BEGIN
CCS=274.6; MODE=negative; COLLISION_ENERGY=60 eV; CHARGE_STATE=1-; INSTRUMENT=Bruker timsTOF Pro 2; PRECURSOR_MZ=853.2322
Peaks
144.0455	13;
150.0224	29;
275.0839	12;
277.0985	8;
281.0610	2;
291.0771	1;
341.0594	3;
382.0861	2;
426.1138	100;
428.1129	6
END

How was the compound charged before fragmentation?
[2M-H]-
Assigned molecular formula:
C21H21N3O5S
Assign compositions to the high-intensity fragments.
277.0985 C17H13N2O2-; 150.0224 C4H8NO3S-; 144.0455 C9H6NO-
Any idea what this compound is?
2-hydroxy-N-{[2-(morpholine-4-sulfonyl)phenyl]methyl}quinoline-4-carboxamide
What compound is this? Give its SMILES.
O=C(NCc1ccccc1S(=O)(=O)N1CCOCC1)c1cc(O)nc2ccccc12
